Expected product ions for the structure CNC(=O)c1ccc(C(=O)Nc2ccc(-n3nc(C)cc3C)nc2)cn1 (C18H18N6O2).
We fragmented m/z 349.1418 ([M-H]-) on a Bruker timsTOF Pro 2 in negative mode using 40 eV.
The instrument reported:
mass, RelativeIntensity, Ion
78.0346, 16.3, C5H4N-
95.0601, 5.0, C5H7N2-
108.0457, 2.0, C6H6NO-
135.0566, 100.0, C7H7N2O-
172.0514, 9.3, 
213.0785, 53.4, C11H9N4O-
292.1201, 30.6, C16H14N5O-
349.1422, 12.4, C18H17N6O2-
